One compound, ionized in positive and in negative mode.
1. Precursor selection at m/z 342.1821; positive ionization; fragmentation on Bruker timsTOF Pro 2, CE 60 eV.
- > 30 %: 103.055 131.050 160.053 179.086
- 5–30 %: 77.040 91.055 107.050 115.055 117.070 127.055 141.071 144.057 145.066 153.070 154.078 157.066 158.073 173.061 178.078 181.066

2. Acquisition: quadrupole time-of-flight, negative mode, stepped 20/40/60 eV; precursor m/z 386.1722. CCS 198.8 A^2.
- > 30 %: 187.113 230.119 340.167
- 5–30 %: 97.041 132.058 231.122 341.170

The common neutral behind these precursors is 341.1748 from 342.1821 as [M+H]+, 341.1740 from 386.1722 as [M+HCOO]-.
{"formula": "C19H23N3O3", "fragments": "from the [M+H]+ precursor, 181.066 C13H9O+, 179.086 C14H11+, 160.053 C8H6N3O+, 131.050 C9H7O+, 103.055 C8H7+", "smiles": "Cc1noc(CCNC(=O)C2CC23CC(C)(C)Oc2ccccc23)n1"}
